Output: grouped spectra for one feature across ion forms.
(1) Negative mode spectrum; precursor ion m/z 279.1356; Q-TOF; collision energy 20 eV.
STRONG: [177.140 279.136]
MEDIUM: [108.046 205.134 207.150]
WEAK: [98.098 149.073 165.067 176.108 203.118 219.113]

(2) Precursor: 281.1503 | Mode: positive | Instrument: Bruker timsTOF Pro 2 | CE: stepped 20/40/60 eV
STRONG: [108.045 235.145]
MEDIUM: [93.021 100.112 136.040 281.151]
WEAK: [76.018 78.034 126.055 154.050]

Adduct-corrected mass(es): 280.1429 from 279.1356 as [M-H]-; 280.1430 from 281.1503 as [M+H]+.
Q: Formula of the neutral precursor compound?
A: C14H20N2O4
Q: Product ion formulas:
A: from the [M-H]- precursor, 207.150 C12H19N2O-; 205.134 C12H17N2O-; 177.140 C11H17N2-; 108.046 C6H6NO-; 98.098 C6H12N-
Q: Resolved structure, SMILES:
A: COc1ccnc(C(=O)N(C)C(CC(C)C)C(=O)O)c1
